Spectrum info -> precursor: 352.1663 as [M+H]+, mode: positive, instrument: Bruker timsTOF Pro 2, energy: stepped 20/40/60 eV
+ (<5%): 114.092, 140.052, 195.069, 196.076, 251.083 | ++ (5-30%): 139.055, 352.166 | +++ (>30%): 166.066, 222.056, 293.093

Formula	C20H21N3O3
Smiles	CC(C)NC(=O)CCNC(=O)c1ccc2nc(-c3ccccc3)oc2c1
